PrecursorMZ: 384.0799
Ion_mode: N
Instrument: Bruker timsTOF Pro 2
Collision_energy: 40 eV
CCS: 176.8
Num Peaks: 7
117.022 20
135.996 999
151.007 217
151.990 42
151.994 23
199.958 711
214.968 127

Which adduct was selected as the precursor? [M-H]-. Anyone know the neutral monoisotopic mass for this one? 385.0863. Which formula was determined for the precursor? C16H19ClN3O4S-. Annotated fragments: 214.968 C7H4ClN2O2S-; 199.958 C7H3ClNO2S-; 135.996 C7H3ClN-. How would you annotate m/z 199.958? C7H3ClNO2S-. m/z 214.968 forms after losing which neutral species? C9H15NO2. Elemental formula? C16H20ClN3O4S. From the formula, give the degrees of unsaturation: 8. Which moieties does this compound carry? carboxylic acid, tertiary amine, nitrile, sulfonamide, benzene ring, piperidine, aryl chloride. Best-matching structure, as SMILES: CCN(CC(=O)O)C1CCN(S(=O)(=O)c2cc(Cl)ccc2C#N)CC1.
